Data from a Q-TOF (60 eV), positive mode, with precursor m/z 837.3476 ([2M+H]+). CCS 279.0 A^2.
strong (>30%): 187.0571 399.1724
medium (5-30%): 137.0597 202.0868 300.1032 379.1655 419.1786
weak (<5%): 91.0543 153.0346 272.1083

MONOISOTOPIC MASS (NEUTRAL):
418.1704
Empirical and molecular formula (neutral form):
C22H24F2N2O4
Which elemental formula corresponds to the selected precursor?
C44H49F4N4O8+
Which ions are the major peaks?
379.1655 C22H23N2O4+; 300.1032 C17H15FNO3+; 202.0868 C12H12NO2+; 187.0571 C9H9F2O2+; 137.0597 C8H9O2+
Name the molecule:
N-{[4-(difluoromethoxy)-3-methoxyphenyl]methyl}-N-methyl-4-[(2-oxopyrrolidin-1-yl)methyl]benzamide
Compound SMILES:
COc1cc(CN(C)C(=O)c2ccc(CN3CCCC3=O)cc2)ccc1OC(F)F
